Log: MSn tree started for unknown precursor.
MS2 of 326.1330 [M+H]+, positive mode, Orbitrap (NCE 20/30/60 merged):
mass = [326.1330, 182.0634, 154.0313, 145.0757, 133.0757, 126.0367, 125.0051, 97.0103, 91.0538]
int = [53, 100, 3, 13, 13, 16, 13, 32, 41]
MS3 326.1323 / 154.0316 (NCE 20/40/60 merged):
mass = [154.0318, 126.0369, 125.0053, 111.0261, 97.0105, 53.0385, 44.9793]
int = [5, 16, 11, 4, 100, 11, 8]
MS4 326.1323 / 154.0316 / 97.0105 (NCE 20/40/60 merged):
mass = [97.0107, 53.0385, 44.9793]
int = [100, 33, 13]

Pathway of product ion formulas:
C18H20N3OS+, minus C11H12N2 gives C7H8NOS+, minus C2H3NO gives C5H5S+
1. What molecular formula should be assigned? C18H19N3OS
2. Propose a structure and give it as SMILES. O=C(Cc1cccs1)NCCCn1ccnc1-c1ccccc1
